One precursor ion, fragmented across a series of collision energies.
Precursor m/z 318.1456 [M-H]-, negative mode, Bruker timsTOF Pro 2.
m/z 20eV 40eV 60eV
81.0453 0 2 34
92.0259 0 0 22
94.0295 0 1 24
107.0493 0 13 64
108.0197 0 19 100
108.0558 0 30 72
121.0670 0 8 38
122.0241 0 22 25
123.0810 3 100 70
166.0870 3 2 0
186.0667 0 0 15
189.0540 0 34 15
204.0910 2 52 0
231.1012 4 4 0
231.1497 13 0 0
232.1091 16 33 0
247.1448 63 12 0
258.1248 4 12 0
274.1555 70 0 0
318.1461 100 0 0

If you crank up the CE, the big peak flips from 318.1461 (C16H20N3O4-) to 108.0197 (C4H2N3O-).
Fragments	274.1555 C15H20N3O2-, 258.1248 C14H16N3O2-, 232.1091 C12H14N3O2-, 123.0810 C8H11O-, 121.0670 C8H9O-, 108.0197 C4H2N3O-, 94.0295 C5H4NO-, 92.0259 C4H2N3-
Formula	C16H21N3O4
Smiles	c1(NC(=O)c2cc(C(C)C)oc2C)cnn(C(C)(C)C(=O)O)c1
Name	2-methyl-2-{4-[2-methyl-5-(propan-2-yl)furan-3-amido]-1H-pyrazol-1-yl}propanoic acid
